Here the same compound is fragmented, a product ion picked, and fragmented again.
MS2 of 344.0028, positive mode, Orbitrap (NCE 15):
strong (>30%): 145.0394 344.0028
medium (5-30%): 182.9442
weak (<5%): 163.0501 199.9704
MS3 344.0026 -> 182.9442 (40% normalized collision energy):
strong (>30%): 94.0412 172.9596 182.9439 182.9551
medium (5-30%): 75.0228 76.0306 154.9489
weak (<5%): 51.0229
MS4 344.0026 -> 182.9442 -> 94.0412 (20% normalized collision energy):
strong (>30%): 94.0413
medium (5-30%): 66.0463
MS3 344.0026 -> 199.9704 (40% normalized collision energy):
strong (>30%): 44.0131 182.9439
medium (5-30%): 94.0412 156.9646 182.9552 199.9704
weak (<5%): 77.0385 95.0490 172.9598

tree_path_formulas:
C15H11BrN3O2+ -(C8H7N3O)-> C7H4BrO+
C15H11BrN3O2+ -(C8H4N2O)-> C7H7BrNO+
Anyone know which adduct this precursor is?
[M+H]+
Neutral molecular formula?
C15H10BrN3O2
Canonical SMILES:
O=C(Nc1cc(-c2ccccn2)no1)c1ccccc1Br
Identify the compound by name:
2-BROMO-N-[3-(PYRIDIN-2-YL)-1,2-OXAZOL-5-YL]BENZAMIDE
